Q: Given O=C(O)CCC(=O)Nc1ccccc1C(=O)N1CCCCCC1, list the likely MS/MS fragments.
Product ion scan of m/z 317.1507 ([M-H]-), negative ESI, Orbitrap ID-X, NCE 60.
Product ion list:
LARGE [above 30% of base peak]: 99.0081 [C4H3O3-] 92.0499 [C6H6N-]. MEDIUM [5-30%]: 217.1337 [C13H17N2O-] 135.0557 [C7H7N2O-] 120.0449 [C7H6NO-] 117.0452 [C7H5N2-] 55.0183 [C3H3O-] 44.9977 [CHO2-]. SMALL [below 5%]: 215.1185 [C13H15N2O-] 148.0761 [C9H10NO-] 131.0371 [C8H5NO-] 124.0761 [C7H10NO-] 73.0289 [C3H5O2-] 41.9980 [CNO-].
